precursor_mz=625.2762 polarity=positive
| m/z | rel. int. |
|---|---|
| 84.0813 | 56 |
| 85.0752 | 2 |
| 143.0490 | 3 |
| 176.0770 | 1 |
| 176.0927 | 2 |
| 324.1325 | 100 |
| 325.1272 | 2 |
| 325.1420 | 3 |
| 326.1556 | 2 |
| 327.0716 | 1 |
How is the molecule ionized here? [2M+Na]+
Enter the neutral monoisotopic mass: 301.1426
Identify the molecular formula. C16H19N3O3
Give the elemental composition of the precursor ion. C32H38N6NaO6+
Note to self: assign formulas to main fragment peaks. 324.1325 C16H19N3NaO3+, 84.0813 C5H10N+
What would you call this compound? (2S)-2-hydroxy-1-[2-(1,2,4-oxadiazol-3-yl)piperidin-1-yl]-3-phenylpropan-1-one
Structure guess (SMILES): O=C(C(O)Cc1ccccc1)N1CCCCC1c1ncon1
Which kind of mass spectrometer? Bruker timsTOF Pro 2
CE: 60 eV
Collision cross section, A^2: 239.7
